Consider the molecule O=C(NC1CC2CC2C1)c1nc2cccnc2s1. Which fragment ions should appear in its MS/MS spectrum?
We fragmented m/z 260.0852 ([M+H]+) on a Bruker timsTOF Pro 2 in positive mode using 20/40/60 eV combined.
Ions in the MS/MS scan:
m/z: 76.018; Int: 6
m/z: 79.054; Int: 6
m/z: 81.070; Int: 9
m/z: 103.030; Int: 38
m/z: 137.017; Int: 100
m/z: 260.086; Int: 68
